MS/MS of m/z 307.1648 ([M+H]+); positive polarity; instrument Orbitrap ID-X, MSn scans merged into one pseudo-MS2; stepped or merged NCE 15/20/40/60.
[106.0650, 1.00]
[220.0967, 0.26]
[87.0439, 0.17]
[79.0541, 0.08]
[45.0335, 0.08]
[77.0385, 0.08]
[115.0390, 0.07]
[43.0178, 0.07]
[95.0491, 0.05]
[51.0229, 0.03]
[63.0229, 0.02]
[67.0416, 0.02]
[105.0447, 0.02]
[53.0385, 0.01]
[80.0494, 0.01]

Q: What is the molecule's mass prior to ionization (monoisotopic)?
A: 306.1580
Q: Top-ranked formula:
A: C16H22N2O4
Q: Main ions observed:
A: 220.0967 C12H14NO3+, 106.0650 C7H8N+, 87.0439 C4H7O2+
Q: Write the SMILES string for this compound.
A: O=C(O)CCCC(=O)Nc1ccc(CN2CCOCC2)cc1
Q: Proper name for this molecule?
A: 5-{[4-(morpholin-4-ylmethyl)phenyl]amino}-5-oxopentanoic acid
